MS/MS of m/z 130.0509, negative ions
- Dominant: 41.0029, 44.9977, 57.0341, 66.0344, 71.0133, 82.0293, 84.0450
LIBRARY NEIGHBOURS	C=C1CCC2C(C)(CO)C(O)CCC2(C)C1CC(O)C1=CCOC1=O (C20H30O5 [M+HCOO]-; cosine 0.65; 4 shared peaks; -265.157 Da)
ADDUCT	[M-H]-
NEUTRAL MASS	131.0582
CANDIDATE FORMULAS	C5H9NO3 (-0.5 ppm)
FORMULA	C5H9NO3
FRAGMENTS	84.0450 C4H6NO-; 82.0293 C4H4NO-; 71.0133 C3H3O2-; 66.0344 C4H4N-; 57.0341 C3H5O-; 44.9977 CHO2-; 41.0029 C2HO-
RDBE	2
NP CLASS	Amino acids and Peptides / Small peptides
GROUPS	carboxylic acid; alcohol; secondary amine; pyrrolidine
SMILES	C(=O)(O)C1CC(O)CN1
NAME	cis-4-Hydroxy-D-proline
REPORTED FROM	Vicia faba, Caenorhabditis elegans, Homo sapiens
INSTRUMENT	Orbitrap ID-X
COLLISION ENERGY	NCE 60%
